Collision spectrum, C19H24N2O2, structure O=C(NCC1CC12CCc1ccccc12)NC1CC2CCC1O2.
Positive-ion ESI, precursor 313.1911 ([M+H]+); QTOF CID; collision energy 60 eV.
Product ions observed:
strong (>30%): 77.0387 79.0546 115.0545 128.0622 129.0703
medium (5-30%): 96.0809 97.0653 142.0781
CCS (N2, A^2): 168.5
